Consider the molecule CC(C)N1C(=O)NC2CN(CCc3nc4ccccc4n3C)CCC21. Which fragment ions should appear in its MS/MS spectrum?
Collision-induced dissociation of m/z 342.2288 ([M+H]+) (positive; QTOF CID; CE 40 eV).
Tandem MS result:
Ion m/z,Rel. Int.
196.1453,100
70.0660,48
139.0873,29
111.0557,16
153.1029,9
147.0924,8
98.0970,6
82.0658,4
111.0921,4
154.0997,4
112.1126,4
96.0454,3
84.0816,2
